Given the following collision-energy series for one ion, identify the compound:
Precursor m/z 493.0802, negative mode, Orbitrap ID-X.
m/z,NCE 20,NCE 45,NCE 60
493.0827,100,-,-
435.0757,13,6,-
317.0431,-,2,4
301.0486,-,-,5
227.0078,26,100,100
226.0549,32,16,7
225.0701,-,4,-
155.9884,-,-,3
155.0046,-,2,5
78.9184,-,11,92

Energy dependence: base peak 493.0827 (C22H26BrN2O4S-) at low CE -> 227.0078 (C10H12BrO-) at high CE.
1. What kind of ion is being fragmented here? [M-H]-
2. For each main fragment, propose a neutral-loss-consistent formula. 435.0757 C20H24BrN2O2S-, 227.0078 C10H12BrO-, 78.9184 Br-
3. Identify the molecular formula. C22H27BrN2O4S
4. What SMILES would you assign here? Cc1cc(OCC(=O)Nc2ccc(S(=O)(=O)N3CCCC3)cc2)c(C(C)C)cc1Br
5. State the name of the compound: 2-(4-bromo-2-isopropyl-5-methylphenoxy)-N-[4-(1-pyrrolidinylsulfonyl)phenyl]acetamide
